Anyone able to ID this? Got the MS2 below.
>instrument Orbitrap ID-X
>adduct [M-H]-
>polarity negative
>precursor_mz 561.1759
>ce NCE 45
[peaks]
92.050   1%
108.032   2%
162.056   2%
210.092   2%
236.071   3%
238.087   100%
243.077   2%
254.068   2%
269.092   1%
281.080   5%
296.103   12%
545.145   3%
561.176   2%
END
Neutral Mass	562.1852
Precursor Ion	C32H25N4O6-
Fragments	296.103 C16H14N3O3-; 238.087 C15H12NO2-
Formula	C32H26N4O6
Rdbe	22
Groups	amide, ketone, methoxy, benzene ring, pyridine
Smiles	COc1cc2nccc(Oc3ccc(NC(=O)c4cc5c(n(-c6ccccc6)c4=O)CCCC5=O)nc3)c2cc1OC
